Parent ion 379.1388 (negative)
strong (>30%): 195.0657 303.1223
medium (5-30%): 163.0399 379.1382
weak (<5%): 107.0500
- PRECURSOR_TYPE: [M-H]-
- Neutral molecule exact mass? 380.1471
- Formula: C19H24O8
- Interpreted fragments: 303.1223 C17H19O5-, 195.0657 C10H11O4-, 163.0399 C9H7O3-, 107.0500 C7H7O-
- Compound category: Benzoic acids and derivatives
- Write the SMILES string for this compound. OC1C(Oc2cc(C)c(C(=O)OC)c(O)c2C)=C(C)C(=O)C(O)C1(C)OC
- Instrument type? Orbitrap ID-X
- Energy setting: 20% (normalized)
